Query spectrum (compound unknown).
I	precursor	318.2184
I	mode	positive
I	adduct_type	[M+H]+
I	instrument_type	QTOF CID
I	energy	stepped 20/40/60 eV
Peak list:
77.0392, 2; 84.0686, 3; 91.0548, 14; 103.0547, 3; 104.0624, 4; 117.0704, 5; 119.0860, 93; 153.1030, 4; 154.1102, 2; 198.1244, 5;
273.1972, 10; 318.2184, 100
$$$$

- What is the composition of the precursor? C18H28N3O2+
- List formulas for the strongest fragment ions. 273.1972 C17H25N2O+; 198.1244 C9H16N3O2+; 119.0860 C9H11+; 117.0704 C9H9+; 91.0548 C7H7+
- Any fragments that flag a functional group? 91.0548 = benzyl/tropylium, 77.0392 = phenyl
- Give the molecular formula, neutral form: C18H27N3O2
- Resolved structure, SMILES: Cc1cccc(CN2CCN(C3(C(N)=O)CCOC3)CC2)c1C
- What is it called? 3-{4-[(2,3-dimethylphenyl)methyl]piperazin-1-yl}oxolane-3-carboxamide
